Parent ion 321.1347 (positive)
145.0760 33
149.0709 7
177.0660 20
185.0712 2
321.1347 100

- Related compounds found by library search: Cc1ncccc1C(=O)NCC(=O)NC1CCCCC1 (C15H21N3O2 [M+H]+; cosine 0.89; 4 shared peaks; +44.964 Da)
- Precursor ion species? [M+H]+
- Neutral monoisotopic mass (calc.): 320.1273
- Determine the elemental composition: C18H16N4O2
- PRECURSOR_FORMULA: C18H17N4O2+
- Which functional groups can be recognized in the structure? amide; benzene ring; pyridine
- Please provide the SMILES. O=C(Cn1nc(C2CC2)ccc1=O)Nc1cccc2ncccc12
- MS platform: Orbitrap ID-X
- CE: 20% (normalized)
